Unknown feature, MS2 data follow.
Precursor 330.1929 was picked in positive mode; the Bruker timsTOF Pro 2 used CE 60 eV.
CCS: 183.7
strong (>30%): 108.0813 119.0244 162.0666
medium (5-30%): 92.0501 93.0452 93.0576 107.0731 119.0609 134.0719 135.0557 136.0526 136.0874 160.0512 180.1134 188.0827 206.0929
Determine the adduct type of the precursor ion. [M+H]+. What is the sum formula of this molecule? C17H23N5O2. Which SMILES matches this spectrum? Cc1ccc(CNC(=O)Nc2ccc(N3CCOCC3)nc2)n1C. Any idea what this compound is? 3-[(1,5-dimethyl-1H-pyrrol-2-yl)methyl]-1-[6-(morpholin-4-yl)pyridin-3-yl]urea.
